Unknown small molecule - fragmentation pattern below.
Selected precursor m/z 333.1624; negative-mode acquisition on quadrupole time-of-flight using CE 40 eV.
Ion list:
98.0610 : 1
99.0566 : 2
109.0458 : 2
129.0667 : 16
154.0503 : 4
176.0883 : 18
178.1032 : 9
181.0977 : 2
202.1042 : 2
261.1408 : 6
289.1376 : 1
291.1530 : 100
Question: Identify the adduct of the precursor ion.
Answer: [M-H]-
Question: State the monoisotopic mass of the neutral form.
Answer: 334.1693
Question: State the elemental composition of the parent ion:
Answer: C18H22FN2O3-
Question: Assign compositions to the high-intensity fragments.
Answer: 291.1530 C16H20FN2O2-; 261.1408 C15H18FN2O-; 178.1032 C11H13FN-; 176.0883 C11H11FN-; 154.0503 C7H8NO3-; 129.0667 C5H9N2O2-
Question: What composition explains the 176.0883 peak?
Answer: C11H11FN-
Question: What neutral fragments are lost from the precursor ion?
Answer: C2H2O (ketene) to 291.1530
Question: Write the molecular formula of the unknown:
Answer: C18H23FN2O3
Question: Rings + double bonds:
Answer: 8
Question: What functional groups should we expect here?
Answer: amide, benzene ring, morpholine, aryl fluoride
Question: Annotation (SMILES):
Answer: CC(=O)N1CCOCC1C(=O)NC1CCCC1c1ccc(F)cc1
Question: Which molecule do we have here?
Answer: 4-acetyl-N-[2-(4-fluorophenyl)cyclopentyl]morpholine-3-carboxamide
